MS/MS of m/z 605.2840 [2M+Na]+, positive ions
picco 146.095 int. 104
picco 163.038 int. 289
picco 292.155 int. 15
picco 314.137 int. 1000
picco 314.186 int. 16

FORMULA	C16H21NO4
FRAGMENTS	314.137 C16H21NNaO4+, 163.038 C9H7O3+, 146.095 C8H13NNa+
SMILES	Cc1cc(C(=O)N2C(C(=O)O)CC3CCCCC32)oc1C
INSTRUMENT	Bruker timsTOF Pro 2
COLLISION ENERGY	60 eV
CCS	250.9
